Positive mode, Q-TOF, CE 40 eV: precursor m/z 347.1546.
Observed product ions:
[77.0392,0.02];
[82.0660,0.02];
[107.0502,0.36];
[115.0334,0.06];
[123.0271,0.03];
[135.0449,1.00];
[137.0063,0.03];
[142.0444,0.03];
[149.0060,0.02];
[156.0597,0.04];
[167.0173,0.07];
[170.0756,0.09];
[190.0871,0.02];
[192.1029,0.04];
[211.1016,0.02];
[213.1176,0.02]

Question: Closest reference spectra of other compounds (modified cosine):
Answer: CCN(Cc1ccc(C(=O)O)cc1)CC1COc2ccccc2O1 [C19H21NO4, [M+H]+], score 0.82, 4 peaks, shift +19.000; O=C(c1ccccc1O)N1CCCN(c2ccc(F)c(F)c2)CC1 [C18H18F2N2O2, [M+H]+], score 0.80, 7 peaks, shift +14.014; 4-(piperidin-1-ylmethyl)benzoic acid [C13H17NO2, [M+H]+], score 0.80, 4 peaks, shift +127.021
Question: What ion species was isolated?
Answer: [M+H]+
Question: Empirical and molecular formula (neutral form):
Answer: C17H22N4O2S
Question: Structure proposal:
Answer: CCc1nsc(N2CCCN(Cc3ccc(C(=O)O)cc3)CC2)n1
